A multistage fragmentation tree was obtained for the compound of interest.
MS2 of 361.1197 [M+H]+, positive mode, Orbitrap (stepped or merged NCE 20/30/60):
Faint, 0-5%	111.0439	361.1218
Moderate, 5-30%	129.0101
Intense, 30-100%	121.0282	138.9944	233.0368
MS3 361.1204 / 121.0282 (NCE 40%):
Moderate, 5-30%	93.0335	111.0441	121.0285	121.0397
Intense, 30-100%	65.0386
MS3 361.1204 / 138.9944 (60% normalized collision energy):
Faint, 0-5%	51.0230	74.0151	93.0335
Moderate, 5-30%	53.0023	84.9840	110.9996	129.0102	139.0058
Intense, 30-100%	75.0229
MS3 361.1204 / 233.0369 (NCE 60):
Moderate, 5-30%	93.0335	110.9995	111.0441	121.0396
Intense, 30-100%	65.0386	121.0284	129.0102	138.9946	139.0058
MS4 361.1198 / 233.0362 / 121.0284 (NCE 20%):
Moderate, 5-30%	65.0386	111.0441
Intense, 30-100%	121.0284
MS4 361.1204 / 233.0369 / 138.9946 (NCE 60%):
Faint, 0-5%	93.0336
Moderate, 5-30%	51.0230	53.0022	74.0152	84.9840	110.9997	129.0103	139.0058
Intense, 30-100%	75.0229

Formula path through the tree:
C20H22ClO4+, minus C13H17ClO2 gives C7H5O2+
C20H22ClO4+, minus C13H18O3 gives C7H4ClO+
C20H22ClO4+, minus C7H12O2 gives C13H10ClO2+, minus C6H5Cl gives C7H5O2+
C20H22ClO4+, minus C7H12O2 gives C13H10ClO2+, minus C6H6O gives C7H4ClO+
{"formula": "C20H21ClO4", "smiles": "CC(C)OC(=O)C(C)(C)Oc1ccc(C(=O)c2ccc(Cl)cc2)cc1", "name": "fenofibrate"}
